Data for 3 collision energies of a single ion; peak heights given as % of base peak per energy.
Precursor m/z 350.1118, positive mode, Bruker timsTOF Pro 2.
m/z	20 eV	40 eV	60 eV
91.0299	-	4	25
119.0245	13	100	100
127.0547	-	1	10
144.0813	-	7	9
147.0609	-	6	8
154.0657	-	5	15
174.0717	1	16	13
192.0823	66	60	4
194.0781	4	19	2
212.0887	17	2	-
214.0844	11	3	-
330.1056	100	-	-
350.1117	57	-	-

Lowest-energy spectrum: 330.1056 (C17H14F2N3O2+) on top. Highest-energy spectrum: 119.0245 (C6H3N2O+) on top.
- Identify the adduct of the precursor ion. [M+H]+
- Which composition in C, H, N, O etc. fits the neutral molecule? C17H14F3N3O2
- SMILES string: N#Cc1cc(C(=O)N2CC(O)CC2c2ccccc2C(F)(F)F)c[nH]1
- What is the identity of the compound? 4-{4-hydroxy-2-[2-(trifluoromethyl)phenyl]pyrrolidine-1-carbonyl}-1H-pyrrole-2-carbonitrile
